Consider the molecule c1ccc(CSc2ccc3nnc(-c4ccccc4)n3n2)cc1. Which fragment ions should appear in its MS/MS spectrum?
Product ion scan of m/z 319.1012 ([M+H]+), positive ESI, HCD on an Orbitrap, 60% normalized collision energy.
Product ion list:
strong (>30%): 44.979 123.026
medium (5-30%): 91.054
weak (<5%): 79.054
